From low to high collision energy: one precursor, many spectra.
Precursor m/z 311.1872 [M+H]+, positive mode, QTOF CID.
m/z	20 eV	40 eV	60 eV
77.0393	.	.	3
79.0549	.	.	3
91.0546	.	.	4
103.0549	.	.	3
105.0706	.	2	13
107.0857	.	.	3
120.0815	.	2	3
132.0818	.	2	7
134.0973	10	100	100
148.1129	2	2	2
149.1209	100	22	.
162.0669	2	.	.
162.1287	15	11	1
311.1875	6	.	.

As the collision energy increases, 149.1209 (C10H15N+) gives way to 134.0973 (C9H12N+) as the dominant ion.
Peak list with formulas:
162.1287 C11H16N+; 149.1209 C10H15N+; 134.0973 C9H12N+; 105.0706 C8H9+
Formula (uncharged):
C18H22N4O
Which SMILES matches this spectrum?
CCN(Cc1cc(-c2cnn(C)c2)no1)c1ccc(C)cc1C
